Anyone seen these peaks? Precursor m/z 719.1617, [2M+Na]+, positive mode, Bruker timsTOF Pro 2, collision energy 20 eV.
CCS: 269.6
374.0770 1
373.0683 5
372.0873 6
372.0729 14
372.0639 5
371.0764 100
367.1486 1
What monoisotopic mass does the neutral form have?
348.0856
Composition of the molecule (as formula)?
C16H14F2N4OS
How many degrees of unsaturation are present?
11
